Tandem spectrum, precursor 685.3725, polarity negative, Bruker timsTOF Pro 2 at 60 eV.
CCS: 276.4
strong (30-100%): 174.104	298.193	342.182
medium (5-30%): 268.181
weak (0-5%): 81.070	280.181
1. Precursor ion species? [2M-H]-
2. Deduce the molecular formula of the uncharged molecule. C19H25N3O3
3. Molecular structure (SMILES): C1C(C(=O)O)C(C2CCOC2)CN1c1cc(C2CC2)nc(C2CC2)n1
